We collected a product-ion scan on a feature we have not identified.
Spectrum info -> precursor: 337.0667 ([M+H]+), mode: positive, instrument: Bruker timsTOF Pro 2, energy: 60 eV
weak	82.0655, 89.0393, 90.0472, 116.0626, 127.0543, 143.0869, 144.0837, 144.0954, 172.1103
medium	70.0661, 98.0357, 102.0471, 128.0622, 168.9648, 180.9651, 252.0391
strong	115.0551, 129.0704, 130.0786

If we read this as [M+H]+, the neutral should be 337.0667 - 1.0073 = 336.0594 Da.
The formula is C14H17BrN4O (+2.5 ppm, RDBE 8).
Annotated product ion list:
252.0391 C12H15BrN+, loss of C2H3N3O
180.9651 C8H6Br+, loss of C6H12N4O
168.9648 C7H6Br+, loss of C7H12N4O
130.0786 C10H10+, loss of C4H8BrN4O
129.0704 C10H9+, loss of C4H9BrN4O
128.0622 C10H8+, loss of C4H10BrN4O
115.0551 C9H7+, loss of C5H11BrN4O
102.0471 C8H6+, loss of C6H12BrN4O
98.0357 C3H4N3O+, loss of C11H14BrN
Annotation: O=c1nc(CN2CCC(c3ccccc3Br)CC2)[nH][nH]1, C14H17BrN4O
